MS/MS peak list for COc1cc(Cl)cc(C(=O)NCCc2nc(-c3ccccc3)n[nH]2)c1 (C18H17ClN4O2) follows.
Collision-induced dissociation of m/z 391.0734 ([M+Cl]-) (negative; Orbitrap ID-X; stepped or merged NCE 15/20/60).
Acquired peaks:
small peaks (≤ 5 %):
213.0773 [C11H9N4O-]
mid-size peaks (5–30 %):
41.9980 [CNO-],170.0716 [C10H8N3-]
big peaks (> 30 %):
158.0716 [C9H8N3-],355.0965 [C18H16ClN4O2-]
